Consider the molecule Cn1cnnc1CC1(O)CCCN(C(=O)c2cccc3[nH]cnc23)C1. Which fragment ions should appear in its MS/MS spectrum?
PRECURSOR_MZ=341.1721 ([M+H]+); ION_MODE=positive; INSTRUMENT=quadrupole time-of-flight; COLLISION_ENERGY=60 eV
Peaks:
84.056;3 <C3H6N3+> / 90.034;20 / 96.081;11 <C6H10N+> / 98.071;7 <C4H8N3+> / 117.045;100 <C7H5N2+> / 145.040;82 <C8H5N2O+>
Ion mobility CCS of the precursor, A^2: 176.2
